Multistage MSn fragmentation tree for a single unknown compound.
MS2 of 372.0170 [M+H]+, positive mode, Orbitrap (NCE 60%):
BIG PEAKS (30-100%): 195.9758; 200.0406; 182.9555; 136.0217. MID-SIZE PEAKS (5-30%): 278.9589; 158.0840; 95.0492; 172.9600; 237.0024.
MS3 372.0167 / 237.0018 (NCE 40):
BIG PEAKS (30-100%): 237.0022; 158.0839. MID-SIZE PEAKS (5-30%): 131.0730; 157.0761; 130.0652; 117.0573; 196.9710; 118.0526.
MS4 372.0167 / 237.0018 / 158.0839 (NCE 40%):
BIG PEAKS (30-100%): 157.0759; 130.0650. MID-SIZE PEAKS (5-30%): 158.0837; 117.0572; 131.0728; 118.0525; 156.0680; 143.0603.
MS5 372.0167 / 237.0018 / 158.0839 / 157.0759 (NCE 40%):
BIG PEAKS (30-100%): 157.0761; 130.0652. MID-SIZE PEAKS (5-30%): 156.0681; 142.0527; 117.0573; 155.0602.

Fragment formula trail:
C17H15BrN3S+, minus C7H5NS gives C10H10BrN2+, minus Br gives C10H10N2+, minus H gives C10H9N2+
Formula: C17H14BrN3S
Smiles: Cc1c(C(=S)Nc2ccccc2)cnn1-c1ccc(Br)cc1
